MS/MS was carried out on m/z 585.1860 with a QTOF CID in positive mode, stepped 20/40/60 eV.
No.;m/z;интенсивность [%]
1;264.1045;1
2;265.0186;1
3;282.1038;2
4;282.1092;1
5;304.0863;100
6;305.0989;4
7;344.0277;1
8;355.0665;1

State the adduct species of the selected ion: [2M+Na]+
Composition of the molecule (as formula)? C13H13F2N3O2
Can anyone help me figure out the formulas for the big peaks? 304.0863 C13H13F2N3NaO2+
Compound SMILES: Cc1nnc(N2CC(O)CC2c2ccc(F)c(F)c2)o1
